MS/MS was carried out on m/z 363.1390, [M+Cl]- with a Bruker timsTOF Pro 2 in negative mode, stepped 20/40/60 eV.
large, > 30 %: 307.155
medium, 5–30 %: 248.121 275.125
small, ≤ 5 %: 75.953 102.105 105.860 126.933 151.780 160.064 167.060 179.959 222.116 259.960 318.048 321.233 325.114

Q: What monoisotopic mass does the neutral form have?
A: 328.1699
Q: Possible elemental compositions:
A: C18H21FN4O (-1.0 ppm), C17H25FO5 (+3.0 ppm), C12H23F3N4O3 (-8.0 ppm); 39 CHNOPSFCl formulas within 10 ppm
Q: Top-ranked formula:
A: C18H21FN4O
Q: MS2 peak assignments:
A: 307.155 C18H19N4O-
Q: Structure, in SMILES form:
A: COC1CC(c2nc(C)c(C)[nH]2)N(Cc2cccc(C#N)c2F)C1
Q: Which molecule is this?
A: 3-{[(2S,4R)-2-(4,5-dimethyl-1H-imidazol-2-yl)-4-methoxypyrrolidin-1-yl]methyl}-2-fluorobenzonitrile
